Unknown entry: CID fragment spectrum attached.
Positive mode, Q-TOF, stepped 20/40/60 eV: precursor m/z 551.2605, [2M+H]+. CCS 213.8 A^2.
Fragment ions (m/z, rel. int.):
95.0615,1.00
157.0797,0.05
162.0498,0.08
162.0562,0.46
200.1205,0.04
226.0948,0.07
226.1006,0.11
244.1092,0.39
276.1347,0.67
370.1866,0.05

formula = C14H17N3O3
smiles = COCc1cc(NCc2c[nH]nc2C)cc(C(=O)O)c1
